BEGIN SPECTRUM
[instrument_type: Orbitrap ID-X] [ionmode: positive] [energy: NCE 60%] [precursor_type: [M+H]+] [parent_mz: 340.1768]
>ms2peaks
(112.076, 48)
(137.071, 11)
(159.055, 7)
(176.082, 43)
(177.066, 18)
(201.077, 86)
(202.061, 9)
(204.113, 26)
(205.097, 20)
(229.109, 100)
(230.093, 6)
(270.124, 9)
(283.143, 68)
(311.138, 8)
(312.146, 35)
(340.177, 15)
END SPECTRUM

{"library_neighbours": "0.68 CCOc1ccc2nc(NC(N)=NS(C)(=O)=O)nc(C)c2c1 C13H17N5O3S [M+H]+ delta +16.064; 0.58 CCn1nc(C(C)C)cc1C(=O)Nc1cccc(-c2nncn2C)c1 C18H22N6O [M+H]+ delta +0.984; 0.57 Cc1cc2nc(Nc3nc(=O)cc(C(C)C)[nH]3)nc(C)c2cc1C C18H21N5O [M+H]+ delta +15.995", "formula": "C18H21N5O2", "fragments": "312.146 C16H18N5O2+, 204.113 C11H14N3O+, 176.082 C9H10N3O+", "groups": "benzene ring; pyrimidine", "smiles": "CCOc1ccc2nc(Nc3nc(=O)c(CC)c(C)[nH]3)nc(C)c2c1"}
